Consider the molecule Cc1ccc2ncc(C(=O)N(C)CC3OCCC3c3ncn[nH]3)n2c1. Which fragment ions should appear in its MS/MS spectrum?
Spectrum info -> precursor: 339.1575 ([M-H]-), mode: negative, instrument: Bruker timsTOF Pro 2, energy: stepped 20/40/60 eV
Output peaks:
120.057;21 [C6H6N3-] 131.062;100 [C8H7N2-] 188.083;15 [C10H10N3O-] 339.158;82 [C17H19N6O2-]
Ion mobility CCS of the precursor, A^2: 176.9
